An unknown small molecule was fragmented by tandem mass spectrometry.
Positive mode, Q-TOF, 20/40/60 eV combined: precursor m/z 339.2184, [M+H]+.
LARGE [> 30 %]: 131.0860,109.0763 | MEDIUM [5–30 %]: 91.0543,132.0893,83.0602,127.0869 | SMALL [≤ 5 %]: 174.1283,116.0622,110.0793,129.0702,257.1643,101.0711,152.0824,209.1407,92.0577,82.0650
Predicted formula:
C20H26N4O
Can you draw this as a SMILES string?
CC(NC(=O)N(C1CC1)C1CCCc2ccccc21)c1cnn(C)c1
